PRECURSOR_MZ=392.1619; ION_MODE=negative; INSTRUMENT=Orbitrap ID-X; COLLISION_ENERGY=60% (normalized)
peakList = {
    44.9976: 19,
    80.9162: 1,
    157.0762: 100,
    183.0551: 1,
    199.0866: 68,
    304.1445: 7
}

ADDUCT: [M+HCOO]-
FORMULA: C21H21N3O2
NAME: 7-ACETAMIDO-2-METHYL-N-(1-PHENYLETHYL)QUINOLINE-5-CARBOXAMIDE
SMILES: CC(=O)Nc1cc(C(=O)NC(C)c2ccccc2)c2ccc(C)nc2c1
